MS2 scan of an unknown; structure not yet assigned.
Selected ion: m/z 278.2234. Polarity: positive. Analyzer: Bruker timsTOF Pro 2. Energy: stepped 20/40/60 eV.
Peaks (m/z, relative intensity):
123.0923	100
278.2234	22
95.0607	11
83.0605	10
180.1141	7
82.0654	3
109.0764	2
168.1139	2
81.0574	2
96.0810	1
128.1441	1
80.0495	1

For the [M+H]+ case the neutral comes to 278.2234 - 1.0073 = 277.2161 Da.
Even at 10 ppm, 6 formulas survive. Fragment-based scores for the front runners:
C13H28FN3O2 -1.6 ppm, 1%
C16H27N3O +2.6 ppm, 100%
C14H32NO2P -3.4 ppm, 1%
C9H24FN9 +8.1 ppm, 12%
Unlike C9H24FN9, C16H27N3O can explain m/z 180.1141, namely as C9H14N3O+.
Formula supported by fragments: C16H27N3O, +2.6 ppm, RDBE 5.
Major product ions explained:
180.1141 C9H14N3O+, loss of C7H14
123.0923 C7H11N2+, loss of C9H17NO
83.0605 C4H7N2+, loss of C12H21NO
Observed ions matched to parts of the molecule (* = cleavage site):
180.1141 *CN(*)C(=O)C(C)(C)c1cnn(C)c1
123.0923 *C(C)(C)c1cnn(C)c1
83.0605 *c1cnn(C)c1
On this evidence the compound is 1-[3,3-dimethyl-2-(propan-2-yl)azetidin-1-yl]-2-methyl-2-(1-methyl-1H-pyrazol-4-yl)propan-1-one (C16H27N3O), SMILES CC(C)C1N(C(=O)C(C)(C)c2cnn(C)c2)CC1(C)C.
